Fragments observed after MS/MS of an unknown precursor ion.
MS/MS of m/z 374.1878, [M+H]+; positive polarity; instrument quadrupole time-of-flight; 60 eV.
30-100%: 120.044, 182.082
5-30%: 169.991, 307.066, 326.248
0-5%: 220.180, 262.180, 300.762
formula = C20H24FN3O3
groups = amide, tertiary amine, benzene ring, pyridine, pyrrolidine, aryl fluoride
smiles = CC(=O)NCc1cc(OC2CCN(CCOc3ccc(F)cc3)C2)ccn1
name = N-{[4-({1-[2-(4-fluorophenoxy)ethyl]pyrrolidin-3-yl}oxy)pyridin-2-yl]methyl}acetamide
